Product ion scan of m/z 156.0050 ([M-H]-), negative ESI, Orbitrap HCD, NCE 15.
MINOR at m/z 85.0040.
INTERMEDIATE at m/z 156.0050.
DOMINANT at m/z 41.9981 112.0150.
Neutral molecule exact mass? 157.0124
Which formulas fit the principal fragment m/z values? 112.0150 C3H2N3O2-, 41.9981 CNO-
What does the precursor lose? CO2 (carbon dioxide) to 112.0150
Diagnostic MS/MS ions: 41.9981 = cyanate
Suggest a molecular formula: C4H3N3O4
Can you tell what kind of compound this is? Triazines / Triazinones
Functional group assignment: carboxylic acid
Compound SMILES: O=C(O)c1nc(=O)[nH]c(=O)[nH]1
What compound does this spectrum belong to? Oxonic Acid
